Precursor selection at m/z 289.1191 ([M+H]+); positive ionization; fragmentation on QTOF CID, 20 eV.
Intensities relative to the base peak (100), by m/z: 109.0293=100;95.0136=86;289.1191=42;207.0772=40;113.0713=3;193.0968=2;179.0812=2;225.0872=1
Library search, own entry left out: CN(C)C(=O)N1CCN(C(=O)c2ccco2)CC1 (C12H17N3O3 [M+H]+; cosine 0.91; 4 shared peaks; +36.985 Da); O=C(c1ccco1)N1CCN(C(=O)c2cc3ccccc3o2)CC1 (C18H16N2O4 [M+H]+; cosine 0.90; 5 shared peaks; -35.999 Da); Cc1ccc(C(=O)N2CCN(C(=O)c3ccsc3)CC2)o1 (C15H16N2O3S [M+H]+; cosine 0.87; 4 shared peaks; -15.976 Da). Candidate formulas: C15H16N2O4 (+2.8 ppm), C10H22FO6P (-6.9 ppm), C8H21FN4O2S2 (+9.8 ppm); 38 CHNOPSFCl formulas within 10 ppm. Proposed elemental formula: C15H16N2O4. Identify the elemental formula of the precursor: C15H17N2O4+. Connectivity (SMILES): Cc1ccc(C(=O)N2CCN(C(=O)c3ccoc3)CC2)o1.
